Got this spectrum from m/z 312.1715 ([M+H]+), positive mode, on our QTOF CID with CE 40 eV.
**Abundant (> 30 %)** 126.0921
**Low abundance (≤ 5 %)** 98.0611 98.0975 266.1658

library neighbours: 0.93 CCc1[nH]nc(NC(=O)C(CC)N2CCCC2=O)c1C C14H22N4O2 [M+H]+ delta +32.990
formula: C18H21N3O2
fragments: 266.1658 C17H20N3+; 126.0921 C7H12NO+; 98.0975 C6H12N+
smiles: CCC(C(=O)Nc1cc(C)cc2cccnc12)N1CCCC1=O
name: N-(6-methylquinolin-8-yl)-2-(2-oxopyrrolidin-1-yl)butanamide
